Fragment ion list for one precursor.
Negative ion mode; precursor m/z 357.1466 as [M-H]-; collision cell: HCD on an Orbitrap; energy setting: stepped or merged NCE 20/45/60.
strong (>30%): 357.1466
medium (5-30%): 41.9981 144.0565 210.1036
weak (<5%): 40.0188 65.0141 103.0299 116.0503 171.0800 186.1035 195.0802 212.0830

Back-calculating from [M-H]-, 357.1466 + 1.0073 yields a neutral mass of 358.1539 Da.
Mass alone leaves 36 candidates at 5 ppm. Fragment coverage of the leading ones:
C12H22N8O3S +0.9 ppm, 97%
C20H18N6O -0.9 ppm, 100%
C12H20ClFN10 -1.7 ppm, 80%
C17H19FN6O2 -4.1 ppm, 100%
Tied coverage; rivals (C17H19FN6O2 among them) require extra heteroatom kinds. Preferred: C20H18N6O, -0.9 ppm, RDBE 15.
Here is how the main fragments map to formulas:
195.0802 C12H9N3-, loss of C8H8N3O
144.0565 C8H6N3-, loss of C12H11N3O
41.9981 CNO-, loss of C19H17N5; cyanate
Each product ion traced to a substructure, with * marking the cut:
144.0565 *c1cc(-c2ccccn2)n[nH]1
The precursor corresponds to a C20H18N6O species with structure Cc1ncn(-c2ccc(NC(=O)c3cc(-c4ccccn4)n[nH]3)cc2)c1C.
